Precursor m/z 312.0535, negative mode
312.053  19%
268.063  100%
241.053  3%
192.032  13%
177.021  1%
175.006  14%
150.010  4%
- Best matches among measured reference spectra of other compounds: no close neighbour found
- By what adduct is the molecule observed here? [M-H]-
- What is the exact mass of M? 313.0618
- Formulas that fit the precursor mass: C14H8FN5O3 (-1.1 ppm), C8H16ClN5O4S (-1.2 ppm), C16H12ClN3O2 (-3.3 ppm), C9H17ClN3O5P (+4.3 ppm), C9H11N7O4S (+4.6 ppm); 34 CHNOPSFCl formulas within 5 ppm
- Which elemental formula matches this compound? C16H12ClN3O2
- Identify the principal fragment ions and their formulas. 268.063 C15H11ClN3-, 192.032 C9H7ClN3-, 175.006 C9H4ClN2-
- 2D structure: Nc1c(-c2ccc(Cl)cc2)cnn1-c1ccc(C(=O)O)cc1
- Instrument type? Orbitrap ID-X
- Which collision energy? stepped or merged NCE 20/30/60
